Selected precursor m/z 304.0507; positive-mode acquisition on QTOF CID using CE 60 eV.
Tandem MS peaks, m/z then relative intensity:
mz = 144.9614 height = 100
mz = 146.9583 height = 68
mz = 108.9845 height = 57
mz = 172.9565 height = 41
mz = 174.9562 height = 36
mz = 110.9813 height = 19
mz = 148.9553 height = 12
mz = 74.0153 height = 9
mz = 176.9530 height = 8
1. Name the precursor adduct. [M+H]+
2. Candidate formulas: C13H15Cl2NO3 (+1.7 ppm), C9H7F6N3O2 (-2.7 ppm), C8H8F2N7O2P (-3.6 ppm), C9H15F2NO4S2 (+7.8 ppm), C15H11FNO3P (-8.7 ppm); 57 CHNOPSFCl formulas within 10 ppm
3. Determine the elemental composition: C13H15Cl2NO3
4. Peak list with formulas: 172.9565 C7H3Cl2O+, 144.9614 C6H3Cl2+, 108.9845 C6H2Cl+, 74.0153 C6H2+
5. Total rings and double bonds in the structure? 6
6. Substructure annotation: ester, amide, methoxy, benzene ring, aryl chloride
7. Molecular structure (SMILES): COC(=O)C(NC(=O)c1ccc(Cl)cc1Cl)C(C)C
8. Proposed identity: methyl (2S)-2-[(2,4-dichlorophenyl)formamido]-3-methylbutanoate
